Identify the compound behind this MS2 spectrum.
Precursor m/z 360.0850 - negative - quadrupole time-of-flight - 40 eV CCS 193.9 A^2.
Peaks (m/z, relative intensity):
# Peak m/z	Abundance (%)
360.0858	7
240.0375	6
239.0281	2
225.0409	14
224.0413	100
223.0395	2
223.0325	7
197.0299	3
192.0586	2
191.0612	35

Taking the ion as [M-H]-, the neutral mass is 360.0850 + 1.0073 = 361.0923 Da.
Formula: C17H19N3O2S2, +1.1 ppm, RDBE 10 (one of 106 candidates at 10 ppm).
Working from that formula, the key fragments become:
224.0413 C13H8N2S-, loss of C4H10NO2S
223.0325 C13H7N2S-, loss of C4H11NO2S
What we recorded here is 6-{[(3-cyanophenyl)methyl]sulfanyl}-N,N-diethylpyridine-3-sulfonamide, with formula C17H19N3O2S2 and SMILES CCN(CC)S(=O)(=O)c1ccc(SCc2cccc(C#N)c2)nc1.
